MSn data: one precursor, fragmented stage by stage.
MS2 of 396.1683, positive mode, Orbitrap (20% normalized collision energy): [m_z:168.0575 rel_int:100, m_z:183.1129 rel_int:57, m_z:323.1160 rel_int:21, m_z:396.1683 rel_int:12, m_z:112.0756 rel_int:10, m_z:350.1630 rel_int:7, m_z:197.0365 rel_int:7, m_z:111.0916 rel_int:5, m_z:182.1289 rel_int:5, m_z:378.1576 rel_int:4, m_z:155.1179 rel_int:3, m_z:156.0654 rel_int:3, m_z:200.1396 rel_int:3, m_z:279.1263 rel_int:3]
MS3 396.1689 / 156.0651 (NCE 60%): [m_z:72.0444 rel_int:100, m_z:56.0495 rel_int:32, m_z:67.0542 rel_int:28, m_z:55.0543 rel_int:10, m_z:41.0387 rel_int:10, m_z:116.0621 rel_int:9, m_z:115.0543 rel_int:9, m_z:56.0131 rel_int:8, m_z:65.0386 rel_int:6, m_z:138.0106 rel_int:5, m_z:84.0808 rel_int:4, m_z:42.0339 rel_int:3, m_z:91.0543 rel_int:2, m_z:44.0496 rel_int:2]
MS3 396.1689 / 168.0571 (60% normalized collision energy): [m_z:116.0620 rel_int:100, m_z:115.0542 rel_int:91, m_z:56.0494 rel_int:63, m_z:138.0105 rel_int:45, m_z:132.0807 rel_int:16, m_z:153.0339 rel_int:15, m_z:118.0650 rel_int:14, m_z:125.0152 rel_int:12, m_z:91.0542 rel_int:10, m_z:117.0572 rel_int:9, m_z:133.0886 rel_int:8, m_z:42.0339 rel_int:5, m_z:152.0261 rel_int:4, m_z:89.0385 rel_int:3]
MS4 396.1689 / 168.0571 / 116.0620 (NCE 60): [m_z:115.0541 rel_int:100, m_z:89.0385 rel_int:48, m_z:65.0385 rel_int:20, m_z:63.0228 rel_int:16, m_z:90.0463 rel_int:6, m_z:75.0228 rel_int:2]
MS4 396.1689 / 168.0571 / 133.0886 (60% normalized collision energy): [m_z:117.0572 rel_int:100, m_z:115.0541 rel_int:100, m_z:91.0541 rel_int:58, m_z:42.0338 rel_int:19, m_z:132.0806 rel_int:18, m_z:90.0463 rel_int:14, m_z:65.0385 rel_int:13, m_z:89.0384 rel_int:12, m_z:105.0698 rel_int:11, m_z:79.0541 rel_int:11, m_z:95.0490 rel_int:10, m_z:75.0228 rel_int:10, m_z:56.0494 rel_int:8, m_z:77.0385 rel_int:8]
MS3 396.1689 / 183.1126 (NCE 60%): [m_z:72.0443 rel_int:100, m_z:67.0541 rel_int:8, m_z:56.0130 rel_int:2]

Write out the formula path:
C19H27ClN3O4+, minus C12H17ClN2O gives C7H10NO3+
C19H27ClN3O4+, minus C10H16N2O4 gives C9H11ClN+, minus ClH3N gives C9H8+
C19H27ClN3O4+, minus C10H16N2O4 gives C9H11ClN+, minus Cl gives C9H11N+
C19H27ClN3O4+, minus C10H12ClNO2 gives C9H15N2O2+
adduct: [M+H]+
formula: C19H26ClN3O4
smiles: CCC(NC(=O)C1CCN(C(=O)N(C)C)CC1)(C(=O)O)c1ccc(Cl)cc1
